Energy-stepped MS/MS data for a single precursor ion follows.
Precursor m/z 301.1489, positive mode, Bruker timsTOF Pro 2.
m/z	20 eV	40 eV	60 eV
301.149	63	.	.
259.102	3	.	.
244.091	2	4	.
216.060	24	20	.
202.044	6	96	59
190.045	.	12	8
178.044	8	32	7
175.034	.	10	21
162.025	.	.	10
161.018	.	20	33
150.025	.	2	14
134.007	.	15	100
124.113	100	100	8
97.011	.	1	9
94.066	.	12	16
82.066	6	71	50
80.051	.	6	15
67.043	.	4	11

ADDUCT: [M+H]+
FRAGMENTS: 216.060 C11H10N3S+, 202.044 C10H8N3S+, 190.045 C9H8N3S+, 178.044 C8H8N3S+, 175.034 C9H7N2S+, 162.025 C8H6N2S+, 161.018 C8H5N2S+, 124.113 C8H14N+
FORMULA: C16H20N4S
SMILES: C1(C)CC(Nc2cncc(-c3cccs3)n2)CN1C1CC1
